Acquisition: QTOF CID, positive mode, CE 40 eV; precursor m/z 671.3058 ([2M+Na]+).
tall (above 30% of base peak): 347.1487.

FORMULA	C18H20N4O2
PRECURSOR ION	C36H40N8NaO4+
